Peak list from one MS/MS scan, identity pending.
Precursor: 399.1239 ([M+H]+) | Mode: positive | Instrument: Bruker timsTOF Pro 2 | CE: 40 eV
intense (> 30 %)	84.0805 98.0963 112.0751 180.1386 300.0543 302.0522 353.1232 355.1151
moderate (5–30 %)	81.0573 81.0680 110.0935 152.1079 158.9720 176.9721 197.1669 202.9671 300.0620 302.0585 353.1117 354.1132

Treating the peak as [M+H]+ leaves a neutral of 399.1239 - 1.0073 = 398.1166 Da.
Taking C19H24Cl2N2O3 from the 184 candidates at 10 ppm (+0.6 ppm error, RDBE 8).
Taking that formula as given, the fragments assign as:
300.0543 C14H16Cl2NO2+, loss of C5H9NO
202.9671 C8H5Cl2O2+, loss of C11H20N2O
197.1669 C11H21N2O+, loss of C8H4Cl2O2
180.1386 C11H18NO+, loss of C8H7Cl2NO2
152.1079 C9H14NO+, loss of C10H11Cl2NO2
112.0751 C6H10NO+, loss of C13H15Cl2NO2
98.0963 C6H12N+, loss of C13H13Cl2NO3
84.0805 C5H10N+, loss of C14H15Cl2NO3; tetrahydropyridinium (piperidine type)
81.0573 C5H7N+, loss of C14H18Cl2NO3
Output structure O=C(O)C(c1cccc(Cl)c1Cl)N1CCC(CN2CCCCC2=O)CC1, formula C19H24Cl2N2O3.
